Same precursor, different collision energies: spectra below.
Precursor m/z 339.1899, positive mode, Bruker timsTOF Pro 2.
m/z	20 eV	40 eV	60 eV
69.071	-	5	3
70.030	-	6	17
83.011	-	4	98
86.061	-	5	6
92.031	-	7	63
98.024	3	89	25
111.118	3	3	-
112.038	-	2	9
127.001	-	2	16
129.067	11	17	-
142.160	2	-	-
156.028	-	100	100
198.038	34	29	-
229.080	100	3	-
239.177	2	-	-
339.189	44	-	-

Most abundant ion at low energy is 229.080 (C7H12F3N2O3+); at high energy it is 156.028 (C4H5F3NO2+).
What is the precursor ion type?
[M+H]+
Write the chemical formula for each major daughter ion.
229.080 C7H12F3N2O3+; 198.038 C6H7F3NO3+; 156.028 C4H5F3NO2+; 129.067 C5H9N2O2+; 127.001 C3H2F3O2+; 92.031 C3H4F2N+; 83.011 C2H2F3+; 70.030 C3H4NO+
So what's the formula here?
C15H25F3N2O3
In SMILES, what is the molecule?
CN(C(=O)CCNC(=O)OCC(F)(F)F)C1CCCCCCC1
